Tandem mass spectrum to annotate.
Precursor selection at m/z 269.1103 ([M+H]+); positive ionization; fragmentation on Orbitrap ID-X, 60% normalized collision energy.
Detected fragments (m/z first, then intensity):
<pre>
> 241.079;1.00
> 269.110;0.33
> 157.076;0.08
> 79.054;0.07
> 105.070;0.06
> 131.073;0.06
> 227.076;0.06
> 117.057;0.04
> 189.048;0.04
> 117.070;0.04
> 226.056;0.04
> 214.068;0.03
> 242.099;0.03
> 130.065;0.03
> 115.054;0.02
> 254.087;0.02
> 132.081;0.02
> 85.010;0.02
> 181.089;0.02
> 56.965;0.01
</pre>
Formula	C16H16N2S
Smiles	Cc1ccc(-c2cn3c4c(sc3n2)CCCC4)cc1
Name	Pifithrin-Beta
